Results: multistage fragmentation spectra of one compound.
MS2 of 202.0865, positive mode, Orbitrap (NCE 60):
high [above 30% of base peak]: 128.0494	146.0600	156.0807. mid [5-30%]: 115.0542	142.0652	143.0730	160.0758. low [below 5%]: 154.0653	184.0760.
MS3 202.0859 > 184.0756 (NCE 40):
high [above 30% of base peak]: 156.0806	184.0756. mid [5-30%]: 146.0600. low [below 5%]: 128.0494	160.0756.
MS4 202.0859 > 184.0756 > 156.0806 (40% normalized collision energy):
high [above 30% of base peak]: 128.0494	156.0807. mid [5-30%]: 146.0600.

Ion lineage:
C12H12NO2+ -(H2O)-> C12H10NO+ -(CO)-> C11H10N+
Adduct	[M+H]+
Formula	C12H11NO2
Smiles	O=C(O)CCc1ccc2ccccc2n1
Name	2-quinolinepropanoic acid
